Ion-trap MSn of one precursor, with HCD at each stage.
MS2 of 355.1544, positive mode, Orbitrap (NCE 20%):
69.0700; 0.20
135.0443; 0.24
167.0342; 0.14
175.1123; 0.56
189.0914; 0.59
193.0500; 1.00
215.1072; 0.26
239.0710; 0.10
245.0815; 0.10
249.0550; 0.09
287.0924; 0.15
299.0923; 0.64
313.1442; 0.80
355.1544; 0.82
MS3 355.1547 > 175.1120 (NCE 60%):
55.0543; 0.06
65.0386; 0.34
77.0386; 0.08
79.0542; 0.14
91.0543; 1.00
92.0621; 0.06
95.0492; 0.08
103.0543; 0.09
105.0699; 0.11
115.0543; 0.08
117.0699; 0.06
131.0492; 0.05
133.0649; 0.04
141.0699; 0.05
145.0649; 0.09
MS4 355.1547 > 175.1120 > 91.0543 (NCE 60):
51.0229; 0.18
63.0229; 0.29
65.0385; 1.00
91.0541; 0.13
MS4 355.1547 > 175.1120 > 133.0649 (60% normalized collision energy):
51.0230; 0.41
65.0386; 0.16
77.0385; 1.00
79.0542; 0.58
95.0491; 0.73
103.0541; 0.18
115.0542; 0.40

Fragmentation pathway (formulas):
C21H23O5+ -(C9H8O4)-> C12H15O+ -(C5H8O)-> C7H7+
C21H23O5+ -(C9H8O4)-> C12H15O+ -(C3H6)-> C9H9O+
By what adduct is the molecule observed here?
[M+H]+
Candidate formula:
C21H22O5
Inferred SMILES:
COc1c(C=CC(=O)c2ccc(O)c(CC=C(C)C)c2)ccc(O)c1O
Molecule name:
Licochalcone D
